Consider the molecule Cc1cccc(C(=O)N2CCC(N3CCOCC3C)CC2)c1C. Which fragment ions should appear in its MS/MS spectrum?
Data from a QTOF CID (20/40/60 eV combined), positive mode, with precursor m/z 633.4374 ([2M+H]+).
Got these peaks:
- low [≤ 5 %]: 216.1388 [C14H18NO+]
- mid [5–30 %]: 133.0658 [C9H9O+]
- high [> 30 %]: 317.2229 [C19H29N2O2+]
Ion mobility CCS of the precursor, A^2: 265.0
